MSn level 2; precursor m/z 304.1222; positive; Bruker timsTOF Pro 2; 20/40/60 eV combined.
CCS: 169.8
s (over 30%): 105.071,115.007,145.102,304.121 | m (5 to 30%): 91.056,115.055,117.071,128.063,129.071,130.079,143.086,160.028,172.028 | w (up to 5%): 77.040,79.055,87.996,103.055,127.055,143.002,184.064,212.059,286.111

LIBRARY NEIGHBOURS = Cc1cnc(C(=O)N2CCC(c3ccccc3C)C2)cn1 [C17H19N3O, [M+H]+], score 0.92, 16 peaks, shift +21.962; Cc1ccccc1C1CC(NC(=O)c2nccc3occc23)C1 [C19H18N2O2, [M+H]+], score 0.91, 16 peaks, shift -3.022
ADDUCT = [M+H]+
CANDIDATE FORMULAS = C16H18ClN3O (+3.6 ppm), C9H21NO10 (-5.4 ppm), C19H14FN3 (-7.4 ppm); 34 CHNOPSFCl formulas within 10 ppm
FORMULA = C16H18ClN3O
NAME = 2-(4-chloro-1H-pyrazol-1-yl)-1-[2-(3-methylphenyl)pyrrolidin-1-yl]ethan-1-one
SMILES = Cc1cccc(C2CCCN2C(=O)Cn2cc(Cl)cn2)c1
